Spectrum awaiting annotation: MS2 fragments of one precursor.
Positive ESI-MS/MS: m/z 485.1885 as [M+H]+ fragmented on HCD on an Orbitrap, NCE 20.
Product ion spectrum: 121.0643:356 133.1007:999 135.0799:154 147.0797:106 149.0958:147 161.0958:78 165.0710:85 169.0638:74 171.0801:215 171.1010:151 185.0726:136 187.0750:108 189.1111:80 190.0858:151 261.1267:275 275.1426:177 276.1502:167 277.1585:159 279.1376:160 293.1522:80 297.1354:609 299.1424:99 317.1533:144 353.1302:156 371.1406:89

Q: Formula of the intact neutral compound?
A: C25H31ClF2O5
Q: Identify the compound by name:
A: Halobetasol propionate
Q: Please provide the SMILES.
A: CCC(=O)OC1(C(=O)CCl)C(C)CC2C3CC(F)C4=CC(=O)C=CC4(C)C3(F)C(O)CC21C
